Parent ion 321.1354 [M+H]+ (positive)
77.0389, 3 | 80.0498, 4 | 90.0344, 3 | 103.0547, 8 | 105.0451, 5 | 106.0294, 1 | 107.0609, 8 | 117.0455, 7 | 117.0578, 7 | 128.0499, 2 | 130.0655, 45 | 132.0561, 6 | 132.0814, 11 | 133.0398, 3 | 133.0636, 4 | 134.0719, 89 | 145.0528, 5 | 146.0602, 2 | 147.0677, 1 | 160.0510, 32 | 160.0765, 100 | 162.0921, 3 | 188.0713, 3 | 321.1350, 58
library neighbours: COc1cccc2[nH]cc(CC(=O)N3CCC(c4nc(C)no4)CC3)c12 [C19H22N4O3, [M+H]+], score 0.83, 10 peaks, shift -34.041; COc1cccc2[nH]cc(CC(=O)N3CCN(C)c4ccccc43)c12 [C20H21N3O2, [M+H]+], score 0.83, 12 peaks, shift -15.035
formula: C18H16N4O2
precursor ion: C18H17N4O2+
diagnostic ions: 130.0655 = indolylmethyl (quinolinium); 77.0389 = phenyl
rdbe: 13
groups: amide, methoxy, benzene ring, indole, pyrazole
smiles: COc1cccc2[nH]cc(CC(=O)Nc3cccc4cn[nH]c34)c12
instrument: Bruker timsTOF Pro 2
collision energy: stepped 20/40/60 eV
ccs: 182.6
